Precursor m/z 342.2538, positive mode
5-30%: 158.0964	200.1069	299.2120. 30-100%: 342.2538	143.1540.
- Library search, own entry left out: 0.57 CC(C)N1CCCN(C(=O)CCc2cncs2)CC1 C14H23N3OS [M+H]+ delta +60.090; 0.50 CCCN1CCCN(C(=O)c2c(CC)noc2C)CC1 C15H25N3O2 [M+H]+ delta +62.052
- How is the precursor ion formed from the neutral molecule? [M+H]+
- Provide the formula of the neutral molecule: C21H31N3O
- The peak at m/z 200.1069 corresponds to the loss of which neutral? C8H18N2
- RDBE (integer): 8
- SMILES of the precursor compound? CCn1ccc2ccc(CCC(=O)N3CCN(CC(C)C)CC3)cc21
- Identified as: 3-(1-ETHYL-1H-INDOL-6-YL)-1-[4-(2-METHYLPROPYL)PIPERAZIN-1-YL]PROPAN-1-ONE
- Which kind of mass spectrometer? Orbitrap ID-X
- Collision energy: NCE 20%
